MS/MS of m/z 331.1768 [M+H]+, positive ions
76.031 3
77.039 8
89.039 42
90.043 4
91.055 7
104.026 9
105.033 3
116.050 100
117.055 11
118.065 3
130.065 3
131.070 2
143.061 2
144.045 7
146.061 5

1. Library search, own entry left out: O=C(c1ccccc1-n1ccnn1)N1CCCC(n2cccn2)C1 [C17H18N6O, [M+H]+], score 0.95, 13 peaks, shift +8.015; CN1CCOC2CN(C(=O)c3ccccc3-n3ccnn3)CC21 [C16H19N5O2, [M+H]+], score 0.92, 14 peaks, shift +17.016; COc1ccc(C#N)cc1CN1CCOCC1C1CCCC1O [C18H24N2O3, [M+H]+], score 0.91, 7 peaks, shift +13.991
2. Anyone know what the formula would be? C17H22N4O3
3. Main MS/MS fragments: 116.050 C8H6N+; 89.039 C7H5+; 77.039 C6H5+
4. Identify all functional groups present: amide; methoxy; benzene ring; morpholine
5. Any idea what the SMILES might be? COCC1CN(C(=O)c2ccccc2-n2ccnn2)CC(C)(C)O1
6. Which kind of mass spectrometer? Bruker timsTOF Pro 2
7. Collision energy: 60 eV
8. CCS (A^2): 175.8
